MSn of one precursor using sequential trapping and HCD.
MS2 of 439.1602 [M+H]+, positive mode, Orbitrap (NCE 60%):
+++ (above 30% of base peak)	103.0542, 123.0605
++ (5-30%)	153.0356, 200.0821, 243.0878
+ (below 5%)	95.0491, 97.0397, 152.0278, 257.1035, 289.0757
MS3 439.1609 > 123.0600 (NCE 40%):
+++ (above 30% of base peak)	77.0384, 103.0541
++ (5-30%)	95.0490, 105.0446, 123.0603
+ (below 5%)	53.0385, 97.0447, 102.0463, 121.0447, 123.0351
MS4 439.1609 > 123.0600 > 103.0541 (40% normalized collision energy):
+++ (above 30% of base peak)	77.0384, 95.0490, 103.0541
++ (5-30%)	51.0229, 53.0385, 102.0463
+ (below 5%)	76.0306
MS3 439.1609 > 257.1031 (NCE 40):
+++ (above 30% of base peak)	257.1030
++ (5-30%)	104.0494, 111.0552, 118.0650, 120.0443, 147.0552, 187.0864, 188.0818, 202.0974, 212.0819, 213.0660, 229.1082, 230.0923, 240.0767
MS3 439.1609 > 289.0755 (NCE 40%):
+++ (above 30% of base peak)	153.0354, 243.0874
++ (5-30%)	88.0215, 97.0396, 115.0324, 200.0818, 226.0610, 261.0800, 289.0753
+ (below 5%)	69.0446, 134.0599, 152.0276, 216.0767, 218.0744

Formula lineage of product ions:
C23H24FN4O2S+ -(C15H16N4O2S)-> C8H8F+ -(FH)-> C8H7+
C23H24FN4O2S+ -(C10H11FS)-> C13H13N4O2+
C23H24FN4O2S+ -(C10H11F)-> C13H13N4O2S+
{"formula": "C23H23FN4O2S", "smiles": "CC(NC(=O)c1ccc(Oc2nccnc2N2CCSCC2)cc1)c1ccc(F)cc1"}
